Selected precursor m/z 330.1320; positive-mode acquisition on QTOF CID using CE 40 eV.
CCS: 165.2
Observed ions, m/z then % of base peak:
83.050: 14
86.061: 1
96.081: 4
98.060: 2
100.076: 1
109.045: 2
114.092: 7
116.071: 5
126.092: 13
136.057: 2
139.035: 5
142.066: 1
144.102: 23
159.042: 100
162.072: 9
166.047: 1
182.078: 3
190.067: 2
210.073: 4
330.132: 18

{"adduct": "[M+H]+", "formula": "C16H18F3NO3", "smiles": "O=C(Cc1ccccc1C(F)(F)F)N1CCOCC12CCOC2"}
